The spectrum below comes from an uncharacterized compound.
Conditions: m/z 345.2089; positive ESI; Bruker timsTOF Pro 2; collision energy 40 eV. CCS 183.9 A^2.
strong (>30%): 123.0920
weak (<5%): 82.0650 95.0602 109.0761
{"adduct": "[M+H]+", "formula": "C19H25FN4O", "smiles": "CCc1nn(C)cc1CN1CCC(NC(=O)c2ccccc2F)CC1"}
